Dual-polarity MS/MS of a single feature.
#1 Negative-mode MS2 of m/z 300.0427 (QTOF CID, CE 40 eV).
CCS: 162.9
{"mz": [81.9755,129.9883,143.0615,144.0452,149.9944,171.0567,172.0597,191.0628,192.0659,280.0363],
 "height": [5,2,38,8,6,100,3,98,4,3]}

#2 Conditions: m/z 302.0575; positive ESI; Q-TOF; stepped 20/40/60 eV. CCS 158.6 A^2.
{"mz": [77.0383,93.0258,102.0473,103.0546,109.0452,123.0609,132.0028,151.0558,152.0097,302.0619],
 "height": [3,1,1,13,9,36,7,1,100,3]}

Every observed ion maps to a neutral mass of 301.0500 from 300.0427 as [M-H]-; 301.0502 from 302.0575 as [M+H]+.
{"formula": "C12H10F3N3OS", "fragments": "from the [M-H]- precursor, 280.0363 C12H8F2N3OS-; 149.9944 C3H2F2N3S-; 144.0452 C9H6NO-", "smiles": "c1(F)ccccc1CCC(=O)Nc1nnc(C(F)F)s1"}
